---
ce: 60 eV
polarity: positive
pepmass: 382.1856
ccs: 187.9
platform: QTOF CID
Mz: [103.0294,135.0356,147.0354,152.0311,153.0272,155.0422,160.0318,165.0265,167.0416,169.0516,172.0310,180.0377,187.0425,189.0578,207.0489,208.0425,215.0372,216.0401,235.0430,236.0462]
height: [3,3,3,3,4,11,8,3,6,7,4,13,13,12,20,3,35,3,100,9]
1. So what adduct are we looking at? [M+H]+
2. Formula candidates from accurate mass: C18H22F3N5O (+1.8 ppm), C12H24FN7O6 (+2.9 ppm), C16H24FN7OS (+9.5 ppm); 61 CHNOPSFCl formulas within 10 ppm
3. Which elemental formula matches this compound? C18H22F3N5O
4. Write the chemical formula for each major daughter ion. 235.0430 C10H5F2N4O+, 215.0372 C10H4FN4O+, 172.0310 C9H3FN3+
5. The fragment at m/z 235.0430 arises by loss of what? C8H18FN
6. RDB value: 9
7. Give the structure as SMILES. CC(C)C1N(C(=O)Nc2ccn(-c3ncccc3C(F)(F)F)n2)CC1(C)C
